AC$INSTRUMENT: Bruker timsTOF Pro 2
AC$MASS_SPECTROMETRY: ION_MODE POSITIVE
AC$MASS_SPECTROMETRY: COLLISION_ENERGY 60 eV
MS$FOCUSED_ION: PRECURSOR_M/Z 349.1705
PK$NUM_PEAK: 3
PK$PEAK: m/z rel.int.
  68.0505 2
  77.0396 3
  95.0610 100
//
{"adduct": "[M+H]+", "formula": "C17H24N4O2S", "smiles": "c1ccccc1S(=O)(=O)N1CCC(CNCc2ccnn2C)CC1", "name": "{[1-(benzenesulfonyl)piperidin-4-yl]methyl}[(1-methyl-1H-pyrazol-5-yl)methyl]amine"}
